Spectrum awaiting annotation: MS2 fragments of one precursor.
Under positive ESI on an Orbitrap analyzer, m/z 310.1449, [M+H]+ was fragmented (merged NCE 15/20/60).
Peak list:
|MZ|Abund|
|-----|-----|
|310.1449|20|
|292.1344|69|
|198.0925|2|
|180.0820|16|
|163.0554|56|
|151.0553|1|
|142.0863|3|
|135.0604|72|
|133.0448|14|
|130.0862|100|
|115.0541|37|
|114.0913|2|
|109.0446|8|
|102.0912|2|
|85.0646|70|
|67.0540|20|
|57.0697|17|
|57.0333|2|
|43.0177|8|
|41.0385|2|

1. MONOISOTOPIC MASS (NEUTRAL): 309.1376
2. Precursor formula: C16H21FNO4+
3. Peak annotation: 292.1344 C16H19FNO3+, 163.0554 C10H8FO+, 135.0604 C9H8F+, 130.0862 C6H12NO2+, 115.0541 C9H7+, 85.0646 C5H9O+, 67.0540 C5H7+, 57.0697 C4H9+
4. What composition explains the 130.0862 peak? C6H12NO2+
5. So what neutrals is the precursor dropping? H2O (water) to 292.1344
6. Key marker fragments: 109.0446 = fluorobenzyl; 57.0697 = butyl cation
7. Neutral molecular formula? C16H20FNO4
8. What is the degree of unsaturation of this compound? 7
9. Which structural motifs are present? carboxylic acid; amide; benzene ring; aryl fluoride
10. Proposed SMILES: O=C(O)C(CNC(=O)C1CCCCO1)Cc1cccc(F)c1
